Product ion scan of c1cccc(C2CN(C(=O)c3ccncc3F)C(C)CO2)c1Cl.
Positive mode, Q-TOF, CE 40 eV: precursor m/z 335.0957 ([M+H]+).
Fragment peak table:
98.040 : 100 C5H5FN+, 335.096 : 9 C17H17ClFN2O2+, 133.076 : 9 C8H9N2+, 125.018 : 7, 139.031 : 6 C8H8Cl+, 97.032 : 6 C5H4FN+, 182.074 : 6 C10H13ClN+, 162.011 : 5 C9H5ClN+, 210.068 : 4 C11H13ClNO+, 229.054 : 4, 84.045 : 4 C4H6NO+
CCS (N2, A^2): 170.4
